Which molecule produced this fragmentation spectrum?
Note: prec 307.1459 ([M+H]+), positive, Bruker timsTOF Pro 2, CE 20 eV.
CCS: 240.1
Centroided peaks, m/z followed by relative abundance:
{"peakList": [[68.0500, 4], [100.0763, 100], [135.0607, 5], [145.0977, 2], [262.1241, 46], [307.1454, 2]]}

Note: [M+H]+ assumed; M = 307.1459 - 1.0073 = 306.1386 Da.
formula_candidates=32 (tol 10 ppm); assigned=C16H19FN2O3; error=+2.1 ppm; rdbe=8
Observed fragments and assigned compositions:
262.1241 C15H17FNO2+, loss of formamide (or NH3 + CO) (CH3NO)
135.0607 C9H8F+, loss of C7H12N2O3
100.0763 C5H10NO+, loss of C11H10FNO2
68.0500 C4H6N+, loss of C12H14FNO3
Assign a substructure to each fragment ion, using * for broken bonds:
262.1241 *C1CC(OC)CN1C(=O)CC=Cc1ccc(F)cc1
135.0607 *CC=Cc1ccc(F)cc1
100.0763 *C1CC(OC)CN1*
Everything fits COC1CC(C(N)=O)N(C(=O)CC=Cc2ccc(F)cc2)C1, a C16H19FN2O3 molecule.
